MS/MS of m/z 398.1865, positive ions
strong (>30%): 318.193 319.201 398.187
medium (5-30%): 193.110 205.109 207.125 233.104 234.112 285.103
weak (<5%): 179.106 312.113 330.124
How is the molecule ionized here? [M+H]+
Uncharged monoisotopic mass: 397.1784
Formula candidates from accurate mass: C11H26F3N5O7 (+2.0 ppm), C17H27N5O4S (+2.1 ppm), C16H32ClN3O4S (-2.5 ppm), C11H28N9O3PS (+4.7 ppm), C30H23N (-9.6 ppm); 86 CHNOPSFCl formulas within 10 ppm
Molecular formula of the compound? C17H27N5O4S
Predicted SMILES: Cn1nccc1N1CCCC(N(CC(=O)NC2CCCC2)S(C)(=O)=O)C1=O
Which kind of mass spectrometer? Bruker timsTOF Pro 2
Energy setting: 20 eV
CCS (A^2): 194.9
